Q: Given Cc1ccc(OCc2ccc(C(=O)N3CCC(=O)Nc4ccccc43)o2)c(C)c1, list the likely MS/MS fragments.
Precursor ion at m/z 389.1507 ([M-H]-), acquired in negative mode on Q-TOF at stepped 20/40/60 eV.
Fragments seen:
117.0459[10] 132.0331[5] 133.0406[3] 159.0565[12] 160.0640[11] 170.0617[3] 198.0438[3] 213.0674[2] 255.0775[3] 267.0780[3]
268.0856[100] 389.1509[44]
